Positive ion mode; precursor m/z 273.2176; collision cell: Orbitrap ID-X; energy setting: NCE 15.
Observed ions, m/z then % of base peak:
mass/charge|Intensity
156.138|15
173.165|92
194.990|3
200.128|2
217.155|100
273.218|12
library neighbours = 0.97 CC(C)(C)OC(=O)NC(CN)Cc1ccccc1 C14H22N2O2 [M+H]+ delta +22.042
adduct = [M+H]+
candidate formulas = C14H28N2O3 (+1.2 ppm)
formula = C14H28N2O3
fragments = 217.155 C10H21N2O3+; 173.165 C9H21N2O+; 156.138 C9H18NO+
groups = primary amine; carbamate
smiles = NCC(CC1CCCOC1)N(C)C(=O)OC(C)(C)C
